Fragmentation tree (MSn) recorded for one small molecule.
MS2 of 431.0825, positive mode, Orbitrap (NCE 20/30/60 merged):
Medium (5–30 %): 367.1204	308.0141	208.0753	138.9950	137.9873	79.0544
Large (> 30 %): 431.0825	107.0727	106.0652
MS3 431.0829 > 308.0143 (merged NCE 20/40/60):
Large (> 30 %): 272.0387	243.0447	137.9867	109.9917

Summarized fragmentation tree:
C21H20ClN2O4S+ -(C7H9NO)-> C14H11ClNO3S+
ADDUCT	[M+H]+
FORMULA	C21H19ClN2O4S
SMILES	COc1ccc(NC(=O)c2ccc(Cl)c(S(=O)(=O)Nc3cccc(C)c3)c2)cc1
